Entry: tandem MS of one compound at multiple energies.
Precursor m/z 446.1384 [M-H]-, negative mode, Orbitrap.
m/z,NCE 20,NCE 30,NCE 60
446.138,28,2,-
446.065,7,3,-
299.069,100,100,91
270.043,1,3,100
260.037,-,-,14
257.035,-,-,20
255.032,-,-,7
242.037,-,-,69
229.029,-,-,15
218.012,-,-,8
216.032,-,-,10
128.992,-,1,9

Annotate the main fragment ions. 299.069 C15H12ClN4O-
Which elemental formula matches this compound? C24H22ClN5O2
Structure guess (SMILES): CCc1ccc(NC(=O)N2CCc3nc4cc(-c5ccccc5Cl)[nH]n4c(=O)c3C2)cc1
